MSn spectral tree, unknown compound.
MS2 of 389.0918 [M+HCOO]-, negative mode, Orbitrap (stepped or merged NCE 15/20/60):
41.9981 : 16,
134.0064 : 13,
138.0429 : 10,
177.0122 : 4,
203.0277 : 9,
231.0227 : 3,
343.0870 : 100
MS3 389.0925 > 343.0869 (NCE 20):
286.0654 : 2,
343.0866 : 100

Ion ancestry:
C17H17N4O5S- -(CH2O2)-> C16H15N4O3S-
Which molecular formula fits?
C16H16N4O3S
Give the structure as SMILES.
CN1C(=O)NC2(CCN(C(=O)c3ccc4ncsc4c3)CC2)C1=O
